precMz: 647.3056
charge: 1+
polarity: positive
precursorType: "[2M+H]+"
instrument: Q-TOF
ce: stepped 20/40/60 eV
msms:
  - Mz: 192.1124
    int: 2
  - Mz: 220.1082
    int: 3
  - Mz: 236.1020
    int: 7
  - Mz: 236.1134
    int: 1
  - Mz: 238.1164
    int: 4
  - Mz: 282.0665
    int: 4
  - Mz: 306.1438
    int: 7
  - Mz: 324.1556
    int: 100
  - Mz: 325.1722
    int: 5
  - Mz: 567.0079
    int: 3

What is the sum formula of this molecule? C15H21N3O5
Which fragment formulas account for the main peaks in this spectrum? 324.1556 C15H22N3O5+, 306.1438 C15H20N3O4+, 236.1020 C11H14N3O3+
Structural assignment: Cc1nc(C2CCN(C(=O)OC3CCOC3)CC2)[nH]c1C(=O)O
